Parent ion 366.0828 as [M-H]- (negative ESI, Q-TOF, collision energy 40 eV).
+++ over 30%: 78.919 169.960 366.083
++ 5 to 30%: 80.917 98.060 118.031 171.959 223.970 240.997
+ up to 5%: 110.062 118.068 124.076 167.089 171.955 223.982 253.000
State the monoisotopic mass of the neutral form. 367.0895. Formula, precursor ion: C16H21BrN3O2-. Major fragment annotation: 169.960 C6H5BrN-; 118.031 C7H4NO-; 78.919 Br-. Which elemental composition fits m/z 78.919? Br-. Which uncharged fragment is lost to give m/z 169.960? C10H16N2O2. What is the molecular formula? C16H22BrN3O2. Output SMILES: CNC(=O)C1CCN(C(C)C(=O)Nc2cccc(Br)c2)CC1. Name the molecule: 1-{1-[(3-bromophenyl)carbamoyl]ethyl}-N-methylpiperidine-4-carboxamide.
